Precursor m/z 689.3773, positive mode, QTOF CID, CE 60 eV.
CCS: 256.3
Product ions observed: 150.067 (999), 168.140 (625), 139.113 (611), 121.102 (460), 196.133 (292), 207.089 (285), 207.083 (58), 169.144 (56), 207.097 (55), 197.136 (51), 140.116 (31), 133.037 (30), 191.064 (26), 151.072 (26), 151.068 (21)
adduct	[2M+H]+
formula	C18H24N4O3
rdbe	9
smiles	O=C(CCC1CCCCC1)NCC(=O)Nc1ccc2[nH]c(=O)[nH]c2c1
name	3-cyclohexyl-N-{[(2-oxo-2,3-dihydro-1H-1,3-benzodiazol-5-yl)carbamoyl]methyl}propanamide
